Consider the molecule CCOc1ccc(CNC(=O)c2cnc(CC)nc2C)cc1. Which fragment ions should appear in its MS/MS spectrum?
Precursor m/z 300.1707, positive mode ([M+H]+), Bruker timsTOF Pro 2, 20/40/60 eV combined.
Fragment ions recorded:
strong (30-100%): 107.0497 [C7H7O+]	135.0810 [C9H11O+]	300.1715 [C17H22N3O2+] | medium (5-30%): 77.0395 [C6H5+]	149.0716 [C8H9N2O+] | weak (0-5%): 79.0551 [C6H7+]	94.0293	150.0921 [C9H12NO+]	151.0876 [C8H11N2O+]
CCS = 181.5
